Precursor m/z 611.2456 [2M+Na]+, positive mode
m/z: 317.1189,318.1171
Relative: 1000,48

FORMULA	C14H16F2N4O
FRAGMENTS	317.1189 C14H16F2N4NaO+
INSTRUMENT	Bruker timsTOF Pro 2
COLLISION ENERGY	20 eV
CCS	244.8
